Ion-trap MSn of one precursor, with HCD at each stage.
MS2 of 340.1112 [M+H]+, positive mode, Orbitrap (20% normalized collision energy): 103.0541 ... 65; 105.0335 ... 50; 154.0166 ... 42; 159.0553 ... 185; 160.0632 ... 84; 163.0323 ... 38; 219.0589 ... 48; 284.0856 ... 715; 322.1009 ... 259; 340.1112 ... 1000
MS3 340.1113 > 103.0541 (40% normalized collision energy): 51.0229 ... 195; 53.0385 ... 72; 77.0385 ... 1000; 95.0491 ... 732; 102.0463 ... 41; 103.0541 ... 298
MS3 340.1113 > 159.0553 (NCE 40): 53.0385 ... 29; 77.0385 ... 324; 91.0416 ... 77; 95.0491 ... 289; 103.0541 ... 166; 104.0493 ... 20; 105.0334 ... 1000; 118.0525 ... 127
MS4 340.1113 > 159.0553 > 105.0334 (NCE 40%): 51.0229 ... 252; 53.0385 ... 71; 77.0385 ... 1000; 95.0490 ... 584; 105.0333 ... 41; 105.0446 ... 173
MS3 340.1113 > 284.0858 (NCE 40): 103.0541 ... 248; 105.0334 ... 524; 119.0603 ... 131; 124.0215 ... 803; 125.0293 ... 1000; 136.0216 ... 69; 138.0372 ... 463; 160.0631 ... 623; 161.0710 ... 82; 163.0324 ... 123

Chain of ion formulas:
C18H18N3O2S+ -(C9H11NOS)-> C9H7N2O+ -(C2H2N2)-> C7H5O+
C18H18N3O2S+ -(C3H4O)-> C15H14N3OS+
FORMULA	C18H17N3O2S
SMILES	CCC(=O)Nc1ccc(SCc2nnc(-c3ccccc3)o2)cc1
NAME	N-(4-{[(5-PHENYL-1,3,4-OXADIAZOL-2-YL)METHYL]SULFANYL}PHENYL)PROPANAMIDE
